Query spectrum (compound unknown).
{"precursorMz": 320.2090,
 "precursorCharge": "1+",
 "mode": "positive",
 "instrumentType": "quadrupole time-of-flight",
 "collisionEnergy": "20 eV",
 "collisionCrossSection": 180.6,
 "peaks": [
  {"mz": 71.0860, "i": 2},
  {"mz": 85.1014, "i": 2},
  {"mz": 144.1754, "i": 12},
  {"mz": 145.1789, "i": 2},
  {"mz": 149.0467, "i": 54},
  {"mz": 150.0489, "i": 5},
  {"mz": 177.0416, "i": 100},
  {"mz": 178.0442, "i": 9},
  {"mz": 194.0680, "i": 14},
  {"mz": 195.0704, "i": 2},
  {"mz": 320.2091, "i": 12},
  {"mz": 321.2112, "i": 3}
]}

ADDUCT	[M+H]+
FORMULA	C16H25N5O2
SMILES	CC(C)CC(CC(C)C)NC(=O)Cn1ncn2nccc2c1=O
NAME	N-(2,6-dimethylheptan-4-yl)-2-{4-oxo-4H,5H-pyrazolo[1,5-d][1,2,4]triazin-5-yl}acetamide
